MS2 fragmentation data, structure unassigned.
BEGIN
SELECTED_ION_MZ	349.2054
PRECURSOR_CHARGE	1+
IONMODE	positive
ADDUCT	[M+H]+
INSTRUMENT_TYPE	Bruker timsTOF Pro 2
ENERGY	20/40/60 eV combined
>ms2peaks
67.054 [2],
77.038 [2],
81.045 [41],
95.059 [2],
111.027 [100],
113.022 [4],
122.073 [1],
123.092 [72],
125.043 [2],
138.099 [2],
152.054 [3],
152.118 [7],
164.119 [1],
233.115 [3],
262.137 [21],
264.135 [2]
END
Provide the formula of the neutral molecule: C18H28N4OS
Identify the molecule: [2-(5-methylthiophen-2-yl)-2-(morpholin-4-yl)ethyl][(1-propyl-1H-pyrazol-4-yl)methyl]amine
Which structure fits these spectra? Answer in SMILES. CCCn1cc(CNCC(c2ccc(C)s2)N2CCOCC2)cn1
